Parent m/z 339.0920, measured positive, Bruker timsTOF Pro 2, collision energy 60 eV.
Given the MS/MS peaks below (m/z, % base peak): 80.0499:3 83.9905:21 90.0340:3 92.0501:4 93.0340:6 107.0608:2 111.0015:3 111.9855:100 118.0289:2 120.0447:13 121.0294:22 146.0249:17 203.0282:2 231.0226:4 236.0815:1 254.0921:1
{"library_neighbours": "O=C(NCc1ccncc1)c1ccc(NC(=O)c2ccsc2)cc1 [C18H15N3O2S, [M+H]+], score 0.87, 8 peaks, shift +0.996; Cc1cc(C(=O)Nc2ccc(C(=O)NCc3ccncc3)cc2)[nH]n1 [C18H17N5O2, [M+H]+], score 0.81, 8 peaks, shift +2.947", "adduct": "[M+H]+", "candidate_formulas": "C17H14N4O2S (+2.9 ppm), C9H19FO12 (-3.9 ppm), C9H19ClN8S2 (-4.6 ppm), C11H22ClF3N2S2 (-5.3 ppm), C11H19ClN4O4S (+9.4 ppm); 102 CHNOPSFCl formulas within 10 ppm", "formula": "C17H14N4O2S", "smiles": "O=C(NCc1ccncc1)c1ccc(NC(=O)c2cscn2)cc1"}
